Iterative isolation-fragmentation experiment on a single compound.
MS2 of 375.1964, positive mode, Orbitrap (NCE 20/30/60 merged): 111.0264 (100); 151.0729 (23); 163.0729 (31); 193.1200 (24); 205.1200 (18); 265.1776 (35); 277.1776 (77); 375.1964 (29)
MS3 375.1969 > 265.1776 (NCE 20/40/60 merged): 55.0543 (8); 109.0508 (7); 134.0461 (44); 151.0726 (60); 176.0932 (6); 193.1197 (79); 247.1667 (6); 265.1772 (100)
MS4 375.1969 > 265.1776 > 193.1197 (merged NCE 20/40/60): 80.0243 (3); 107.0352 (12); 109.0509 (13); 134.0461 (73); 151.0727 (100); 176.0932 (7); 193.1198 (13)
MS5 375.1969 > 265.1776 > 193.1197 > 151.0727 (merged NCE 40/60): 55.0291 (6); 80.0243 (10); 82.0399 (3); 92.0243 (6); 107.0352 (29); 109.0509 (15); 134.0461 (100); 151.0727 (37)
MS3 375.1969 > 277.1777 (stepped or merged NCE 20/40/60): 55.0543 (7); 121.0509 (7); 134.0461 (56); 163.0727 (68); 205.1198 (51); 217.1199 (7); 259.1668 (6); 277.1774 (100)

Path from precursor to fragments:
C18H27N6OS+ -(C6H6S)-> C12H21N6O+ -(C4H8O)-> C8H13N6+ -(C3H6)-> C5H7N6+
C18H27N6OS+ -(C5H6S)-> C13H21N6O+
{"adduct": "[M+H]+", "formula": "C18H26N6OS", "smiles": "CCCn1cnc2c(NCc3ccc(C)s3)nc(NC(CC)CO)nc21", "name": "GV-58"}
